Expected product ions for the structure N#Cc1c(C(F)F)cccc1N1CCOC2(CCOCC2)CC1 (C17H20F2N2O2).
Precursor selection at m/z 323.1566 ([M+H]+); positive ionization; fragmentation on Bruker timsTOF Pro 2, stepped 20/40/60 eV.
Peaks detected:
{"data": [[79.0553, 3], [81.0708, 7, "C6H9+"], [107.0297, 11, "C7H4F+"], [114.0345, 4], [134.0407, 9], [141.0454, 10], [155.0609, 2], [161.0516, 29], [180.0625, 2, "C10H8F2N+"], [181.0580, 42, "C9H7F2N2+"], [195.0735, 4, "C10H9F2N2+"], [225.0843, 100, "C11H11F2N2O+"]]}
